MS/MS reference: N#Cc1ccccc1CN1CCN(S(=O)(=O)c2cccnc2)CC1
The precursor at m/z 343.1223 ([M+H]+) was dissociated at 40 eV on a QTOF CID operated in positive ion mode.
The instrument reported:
84.069 12 C4H8N2+
116.050 74 C8H6N+
143.061 8 C9H7N2+
144.069 16 C9H8N2+
145.076 8 C9H9N2+
156.068 15 C10H8N2+
157.075 8
159.092 100 C10H11N2+
CCS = 180.2
